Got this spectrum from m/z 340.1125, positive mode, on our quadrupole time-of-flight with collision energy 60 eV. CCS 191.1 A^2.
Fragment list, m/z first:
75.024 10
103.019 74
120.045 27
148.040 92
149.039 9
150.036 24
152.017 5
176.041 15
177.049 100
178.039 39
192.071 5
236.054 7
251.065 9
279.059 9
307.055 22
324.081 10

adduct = [M+H]+
neutral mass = 339.1041
precursor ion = C18H18N3O2S+
fragments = 177.049 C9H9N2S+, 148.040 C8H6NO2+, 103.019 C7H3O+
formula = C18H17N3O2S
name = N1-[2-(propan-2-yl)-1,3-benzothiazol-6-yl]benzene-1,4-dicarboxamide
smiles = CC(C)c1nc2ccc(NC(=O)c3ccc(C(N)=O)cc3)cc2s1
